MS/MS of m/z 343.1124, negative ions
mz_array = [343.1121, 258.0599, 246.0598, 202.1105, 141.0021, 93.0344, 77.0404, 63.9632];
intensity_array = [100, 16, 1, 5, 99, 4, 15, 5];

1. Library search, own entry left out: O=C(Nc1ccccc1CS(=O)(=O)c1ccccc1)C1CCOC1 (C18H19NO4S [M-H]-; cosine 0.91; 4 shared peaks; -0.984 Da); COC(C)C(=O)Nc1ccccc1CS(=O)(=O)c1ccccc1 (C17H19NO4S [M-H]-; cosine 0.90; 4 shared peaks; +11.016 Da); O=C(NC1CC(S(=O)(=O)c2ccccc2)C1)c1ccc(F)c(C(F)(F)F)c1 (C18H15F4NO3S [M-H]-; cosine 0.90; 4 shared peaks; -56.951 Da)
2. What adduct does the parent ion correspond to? [M-H]-
3. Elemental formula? C18H20N2O3S
4. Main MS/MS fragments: 258.0599 C14H12NO2S-, 202.1105 C12H14N2O-, 141.0021 C6H5O2S-, 77.0404 C6H5-, 63.9632 O2S-
5. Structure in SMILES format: O=C(CNc1cccc(CS(=O)(=O)c2ccccc2)c1)NC1CC1
6. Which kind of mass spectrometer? Bruker timsTOF Pro 2
7. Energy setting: 20/40/60 eV combined
8. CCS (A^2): 177.8
